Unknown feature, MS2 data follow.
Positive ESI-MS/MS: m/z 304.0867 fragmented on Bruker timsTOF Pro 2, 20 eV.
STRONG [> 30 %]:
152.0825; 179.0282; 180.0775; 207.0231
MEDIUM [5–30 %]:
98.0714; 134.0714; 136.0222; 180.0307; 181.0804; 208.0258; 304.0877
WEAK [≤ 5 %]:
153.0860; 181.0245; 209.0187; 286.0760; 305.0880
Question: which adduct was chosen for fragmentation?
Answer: [M+H]+
Question: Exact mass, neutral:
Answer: 303.0790
Question: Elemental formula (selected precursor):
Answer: C13H14N5O2S+
Question: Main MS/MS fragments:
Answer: 207.0231 C9H7N2O2S+, 179.0282 C8H7N2OS+, 152.0825 C7H10N3O+, 134.0714 C7H8N3+, 98.0714 C4H8N3+
Question: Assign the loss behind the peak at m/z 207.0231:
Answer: C4H7N3
Question: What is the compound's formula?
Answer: C13H13N5O2S
Question: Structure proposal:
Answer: Cn1ccc(NC(=O)CCc2nc(-c3ccsc3)no2)n1
